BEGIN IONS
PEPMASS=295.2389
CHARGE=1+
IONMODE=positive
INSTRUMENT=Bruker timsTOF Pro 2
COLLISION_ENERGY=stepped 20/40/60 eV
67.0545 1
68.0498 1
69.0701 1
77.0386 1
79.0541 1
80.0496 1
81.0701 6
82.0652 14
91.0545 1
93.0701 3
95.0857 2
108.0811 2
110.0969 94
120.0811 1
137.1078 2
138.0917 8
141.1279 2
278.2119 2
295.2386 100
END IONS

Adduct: [M+H]+
Candidate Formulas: C10H30N8S (+0.7 ppm), C14H31FN2O3 (-0.8 ppm), C17H30N2O2 (+3.0 ppm), C12H31ClN6 (+6.0 ppm), C10H27FN8O (+8.3 ppm); 6 CHNOPSFCl formulas within 10 ppm
Formula: C17H30N2O2
Fragments: 138.0917 C8H12NO+; 110.0969 C7H12N+; 82.0652 C5H8N+
Smiles: CC(C)(CNC(=O)C12CCCC1NCC2)C1CCOCC1
